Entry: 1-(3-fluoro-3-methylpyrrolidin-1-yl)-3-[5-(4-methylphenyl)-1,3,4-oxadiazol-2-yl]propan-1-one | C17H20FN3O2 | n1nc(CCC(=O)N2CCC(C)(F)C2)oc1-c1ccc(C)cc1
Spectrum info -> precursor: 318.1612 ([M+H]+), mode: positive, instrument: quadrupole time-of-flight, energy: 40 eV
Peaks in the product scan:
tall (over 30%) | 119.0495 [C8H7O+]; 144.0814 [C7H11FNO+]; 215.0821 [C12H11N2O2+]
medium (5 to 30%) | 91.0545 [C7H7+]; 117.0702; 118.0666 [C5H9FNO+]; 173.0719; 187.0874
